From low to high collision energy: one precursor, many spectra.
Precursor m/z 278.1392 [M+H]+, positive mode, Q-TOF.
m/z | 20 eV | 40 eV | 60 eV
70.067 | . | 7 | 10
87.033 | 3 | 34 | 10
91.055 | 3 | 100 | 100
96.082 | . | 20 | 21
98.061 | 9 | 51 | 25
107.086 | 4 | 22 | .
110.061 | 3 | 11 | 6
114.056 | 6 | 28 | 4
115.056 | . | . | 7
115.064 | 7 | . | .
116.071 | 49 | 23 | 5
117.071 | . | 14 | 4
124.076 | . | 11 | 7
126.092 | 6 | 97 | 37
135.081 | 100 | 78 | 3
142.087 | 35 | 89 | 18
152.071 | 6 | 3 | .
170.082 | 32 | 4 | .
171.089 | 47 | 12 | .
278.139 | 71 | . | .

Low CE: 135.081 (C9H11O+) most intense. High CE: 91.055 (C7H7+) most intense.
Annotate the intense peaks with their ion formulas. 171.089 C8H13NO3+; 170.082 C8H12NO3+; 142.087 C7H12NO2+; 135.081 C9H11O+; 126.092 C7H12NO+; 124.076 C7H10NO+; 117.071 C9H9+; 116.071 C5H10NO2+
Based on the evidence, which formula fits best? C15H19NO4
Deduced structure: Cc1cccc(OC(C)C(=O)N2CCC(C(=O)O)C2)c1
What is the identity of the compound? 1-[2-(3-methylphenoxy)propanoyl]pyrrolidine-3-carboxylic acid
